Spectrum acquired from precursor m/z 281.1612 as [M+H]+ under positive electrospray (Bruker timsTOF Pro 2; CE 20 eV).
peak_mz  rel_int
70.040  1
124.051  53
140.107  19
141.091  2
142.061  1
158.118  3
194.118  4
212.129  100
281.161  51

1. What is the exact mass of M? 280.1535
2. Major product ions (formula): 212.129 C11H18NO3+; 194.118 C11H16NO2+; 140.107 C8H14NO+; 124.051 C5H6N3O+
3. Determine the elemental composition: C13H20N4O3
4. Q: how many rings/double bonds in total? 6
5. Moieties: carboxylic acid; amide; piperidine
6. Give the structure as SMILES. O=C(O)CCC1CCCCN1C(=O)CCn1cncn1
